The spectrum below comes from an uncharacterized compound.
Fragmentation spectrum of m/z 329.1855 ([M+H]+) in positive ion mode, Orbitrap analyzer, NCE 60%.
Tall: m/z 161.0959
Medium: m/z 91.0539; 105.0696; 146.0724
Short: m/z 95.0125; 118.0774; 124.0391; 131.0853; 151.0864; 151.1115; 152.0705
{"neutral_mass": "328.1787", "formula": "C19H24N2O3", "groups": "amide; benzene ring; furan", "smiles": "CC(C)(C)c1ccc(C(=O)NCCCNC(=O)c2ccco2)cc1"}
